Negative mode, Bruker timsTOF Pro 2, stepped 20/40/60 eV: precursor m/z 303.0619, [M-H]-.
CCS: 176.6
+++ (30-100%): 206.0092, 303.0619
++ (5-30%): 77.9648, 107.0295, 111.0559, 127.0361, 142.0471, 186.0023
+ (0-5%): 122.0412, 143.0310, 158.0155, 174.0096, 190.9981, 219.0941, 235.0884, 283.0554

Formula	C12H14F2N2O3S
Groups	lactam, sulfonamide, benzene ring, aryl fluoride
Smiles	O=S(=O)(NC1CC(=O)N(C)C1)c1cc(F)c(C)cc1F
Name	2,5-difluoro-4-methyl-N-(1-methyl-5-oxopyrrolidin-3-yl)benzene-1-sulfonamide
